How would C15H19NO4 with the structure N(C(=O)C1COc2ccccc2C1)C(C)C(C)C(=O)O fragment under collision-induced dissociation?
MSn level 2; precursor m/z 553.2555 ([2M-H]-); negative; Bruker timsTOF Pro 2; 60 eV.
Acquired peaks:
s, 30-100%:
176.072 133.066 276.125 116.072
m, 5-30%:
158.062 146.058
CCS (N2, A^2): 230.0
